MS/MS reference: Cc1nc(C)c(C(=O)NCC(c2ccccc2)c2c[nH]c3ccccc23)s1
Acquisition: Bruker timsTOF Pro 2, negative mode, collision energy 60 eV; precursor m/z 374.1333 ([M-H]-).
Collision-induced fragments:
mz_values = [70.9965, 77.0392, 112.0233, 116.0514, 116.0546, 128.0522, 205.0884, 206.0974];
intensity_values = [100, 3, 9, 10, 2, 4, 5, 5];
